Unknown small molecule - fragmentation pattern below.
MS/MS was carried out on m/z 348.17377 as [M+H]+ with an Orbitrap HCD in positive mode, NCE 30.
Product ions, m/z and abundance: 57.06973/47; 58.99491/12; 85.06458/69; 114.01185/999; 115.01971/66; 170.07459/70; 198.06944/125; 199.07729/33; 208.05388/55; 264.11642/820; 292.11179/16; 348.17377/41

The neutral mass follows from [M+H]+ as 348.17377 - 1.0073 = 347.1665 Da.
Elemental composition C18H25N3O2S (-0.7 ppm, RDBE 8), picked from 26 formulas within 5 ppm.
Annotated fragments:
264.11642 C13H18N3OS+, loss of C5H8O
208.05388 C9H10N3OS+, loss of C9H16O
199.07729 C8H13N3OS+, loss of C10H13O
198.06944 C8H12N3OS+, loss of C10H14O
170.07459 C7H12N3S+, loss of C11H14O2
115.01971 C3H5N3S+, loss of C15H21O2
114.01185 C3H4N3S+, loss of C15H22O2
85.06458 C5H9O+, loss of C13H17N3OS
57.06973 C4H9+, loss of C14H17N3O2S; butyl cation
Best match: CCCCC(=O)Nc1nnc(COc2ccc(C(C)(C)C)cc2)s1 [C18H25N3O2S]
